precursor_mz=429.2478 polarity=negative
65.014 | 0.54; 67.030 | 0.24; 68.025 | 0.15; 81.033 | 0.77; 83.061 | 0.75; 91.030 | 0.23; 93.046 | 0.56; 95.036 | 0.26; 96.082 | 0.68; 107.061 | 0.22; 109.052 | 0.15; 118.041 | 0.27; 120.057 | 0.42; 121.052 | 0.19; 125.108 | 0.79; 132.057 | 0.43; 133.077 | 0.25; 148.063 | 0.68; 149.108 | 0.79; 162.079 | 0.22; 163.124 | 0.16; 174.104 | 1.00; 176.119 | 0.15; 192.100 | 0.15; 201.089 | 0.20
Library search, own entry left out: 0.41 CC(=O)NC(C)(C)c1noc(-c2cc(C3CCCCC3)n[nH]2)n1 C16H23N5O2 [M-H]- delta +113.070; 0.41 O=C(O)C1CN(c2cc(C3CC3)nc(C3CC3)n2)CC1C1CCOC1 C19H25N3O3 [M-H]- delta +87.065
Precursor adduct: [M-H]-
Calc. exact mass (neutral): 430.2553
Molecular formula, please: C19H30N10O2
Output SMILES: CC(C)(C)n1cc(CN(Cc2cn(CC(=O)O)nn2)Cc2cn(C(C)(C)C)nn2)nn1
Identified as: BTTAA
Which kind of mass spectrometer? Orbitrap ID-X
Energy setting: NCE 60%
